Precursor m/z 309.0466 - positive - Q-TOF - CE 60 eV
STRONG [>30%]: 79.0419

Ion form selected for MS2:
[M+H]+
Q: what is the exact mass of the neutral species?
308.0386
Formulas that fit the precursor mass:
C9H10F2N4O4S (+0.8 ppm), C14H13ClN2O2S (+2.3 ppm), C12H15ClFO4P (+4.1 ppm), C10H11F2N2O5P (+6.4 ppm); 88 CHNOPSFCl formulas within 10 ppm
What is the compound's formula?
C14H13ClN2O2S
What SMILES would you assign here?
c1(C2CCN2S(=O)(=O)c2cccnc2)ccc(Cl)cc1
